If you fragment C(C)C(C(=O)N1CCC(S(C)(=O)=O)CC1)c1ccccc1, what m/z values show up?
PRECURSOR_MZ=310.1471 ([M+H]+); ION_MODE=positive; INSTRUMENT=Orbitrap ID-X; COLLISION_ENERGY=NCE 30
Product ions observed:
MAJOR (30-100%) at m/z 91.0538 [C7H7+]	119.0851 [C9H11+]	164.0735 [C6H14NO2S+].
MODERATE (5-30%) at m/z 84.0804 [C5H10N+]	173.0064.
MINOR (0-5%) at m/z 310.1471 [C16H24NO3S+].
